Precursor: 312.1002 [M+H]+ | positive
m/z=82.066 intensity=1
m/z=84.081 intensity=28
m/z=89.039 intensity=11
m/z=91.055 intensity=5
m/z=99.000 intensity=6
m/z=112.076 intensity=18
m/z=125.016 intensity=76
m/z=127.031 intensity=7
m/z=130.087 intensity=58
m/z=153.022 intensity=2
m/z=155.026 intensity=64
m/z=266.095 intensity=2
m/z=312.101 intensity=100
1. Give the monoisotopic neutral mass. 311.0924
2. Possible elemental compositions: C15H18ClNO4 (+1.6 ppm), C16H14ClN5 (-2.7 ppm), C9H10F5N7 (+3.7 ppm), C16H13N3O4 (+7.4 ppm); 50 CHNOPSFCl formulas within 10 ppm
3. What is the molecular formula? C15H18ClNO4
4. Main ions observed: 155.026 C8H8ClO+; 130.087 C6H12NO2+; 125.016 C7H6Cl+; 112.076 C6H10NO+; 84.081 C5H10N+
5. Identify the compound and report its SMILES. COc1ccc(Cl)cc1CC(=O)N1CCC(C)(C(=O)O)C1
6. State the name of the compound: 1-[2-(5-chloro-2-methoxyphenyl)acetyl]-3-methylpyrrolidine-3-carboxylic acid
7. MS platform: Bruker timsTOF Pro 2
8. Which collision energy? stepped 20/40/60 eV
9. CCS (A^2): 168.8
